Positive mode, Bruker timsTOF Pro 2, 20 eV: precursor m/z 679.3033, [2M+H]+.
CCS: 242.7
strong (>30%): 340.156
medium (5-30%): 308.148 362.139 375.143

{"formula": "C20H21NO4", "precursor_ion": "C40H43N2O8+"}
